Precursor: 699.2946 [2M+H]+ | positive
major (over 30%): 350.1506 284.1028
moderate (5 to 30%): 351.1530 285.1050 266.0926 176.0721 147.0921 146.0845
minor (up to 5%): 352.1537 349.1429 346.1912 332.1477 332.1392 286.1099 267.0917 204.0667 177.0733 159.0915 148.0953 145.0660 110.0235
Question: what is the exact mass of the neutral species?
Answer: 349.1426
Question: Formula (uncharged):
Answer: C20H19N3O3
Question: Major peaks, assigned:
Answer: 350.1506 C20H20N3O3+, 284.1028 C15H14N3O3+, 266.0926 C15H12N3O2+, 176.0721 C10H10NO2+, 147.0921 C9H11N2+
Question: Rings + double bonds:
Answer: 13
Question: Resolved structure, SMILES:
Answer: Cc1cc2cc(NC(=O)CN3C(=O)C4C5C=CC(C5)C4C3=O)ccc2[nH]1
Question: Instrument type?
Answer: Bruker timsTOF Pro 2
Question: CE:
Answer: stepped 20/40/60 eV
Question: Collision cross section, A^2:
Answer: 266.2
